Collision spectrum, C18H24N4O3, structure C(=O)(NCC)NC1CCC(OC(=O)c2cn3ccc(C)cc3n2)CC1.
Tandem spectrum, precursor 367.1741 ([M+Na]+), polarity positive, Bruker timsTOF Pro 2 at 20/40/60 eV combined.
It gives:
- >30%: 199.048 [C9H8N2NaO2+]; 367.172 [C18H24N4NaO3+]
- 5-30%: 155.058 [C8H8N2Na+]; 169.134 [C9H17N2O+]
CCS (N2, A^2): 190.5
